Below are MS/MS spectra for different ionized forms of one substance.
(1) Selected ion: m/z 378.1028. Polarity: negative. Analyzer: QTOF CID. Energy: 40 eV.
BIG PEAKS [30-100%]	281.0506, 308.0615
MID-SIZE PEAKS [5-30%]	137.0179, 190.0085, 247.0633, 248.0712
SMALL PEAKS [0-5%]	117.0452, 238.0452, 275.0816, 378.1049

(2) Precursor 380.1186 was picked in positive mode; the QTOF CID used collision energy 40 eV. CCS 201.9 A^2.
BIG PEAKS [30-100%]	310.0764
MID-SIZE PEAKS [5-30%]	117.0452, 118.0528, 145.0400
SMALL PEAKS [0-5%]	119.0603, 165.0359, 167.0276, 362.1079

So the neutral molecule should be 379.1101 from 378.1028 as [M-H]-, 379.1113 from 380.1186 as [M+H]+.
From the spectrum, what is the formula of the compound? C19H17N5O2S
Give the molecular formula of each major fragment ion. from the [M-H]- precursor, 308.0615 C15H10N5OS-, 190.0085 C8H4N3OS-
Enter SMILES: CCCC(=O)Nc1nc2ccc(NC(=O)c3ccnc4[nH]ccc34)cc2s1
